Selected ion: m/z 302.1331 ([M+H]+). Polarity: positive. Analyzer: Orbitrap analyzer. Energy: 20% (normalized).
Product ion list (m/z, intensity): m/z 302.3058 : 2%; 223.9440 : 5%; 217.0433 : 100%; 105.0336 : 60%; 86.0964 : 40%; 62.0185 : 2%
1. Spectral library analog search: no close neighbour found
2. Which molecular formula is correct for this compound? C16H19N3OS
3. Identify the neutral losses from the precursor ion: C5H11N (piperidine) to 217.0433
4. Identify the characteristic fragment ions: 105.0336 = benzoyl
5. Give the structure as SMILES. C1CCN(Cc2cnc(NC(=O)c3ccccc3)s2)CC1
6. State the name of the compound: N-[5-(piperidin-1-ylmethyl)-1,3-thiazol-2-yl]benzamide
